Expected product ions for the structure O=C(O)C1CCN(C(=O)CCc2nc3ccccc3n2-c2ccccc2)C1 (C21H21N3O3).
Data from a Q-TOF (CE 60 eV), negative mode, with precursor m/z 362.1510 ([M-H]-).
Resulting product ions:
+++ (>30%) | 130.0531,219.0922
++ (5-30%) | 114.0556,117.0347,117.0455,143.0619,193.0778
+ (<5%) | 92.0498,145.0760,191.0609,206.0849,217.0779,221.1081
CCS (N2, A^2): 199.0
